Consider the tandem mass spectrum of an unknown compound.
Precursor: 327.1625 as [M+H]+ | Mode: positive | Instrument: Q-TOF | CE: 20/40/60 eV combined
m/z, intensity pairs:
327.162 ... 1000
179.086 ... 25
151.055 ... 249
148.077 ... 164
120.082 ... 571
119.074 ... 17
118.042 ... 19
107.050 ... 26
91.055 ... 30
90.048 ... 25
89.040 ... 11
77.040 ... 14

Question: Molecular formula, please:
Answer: C18H19FN4O
Question: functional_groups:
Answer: amide; aniline nitrogen; benzene ring; imidazole; aryl fluoride
Question: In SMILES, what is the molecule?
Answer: c12cc(F)ccc1n(CC)c(NCc1ccc(C(=O)NC)cc1)n2
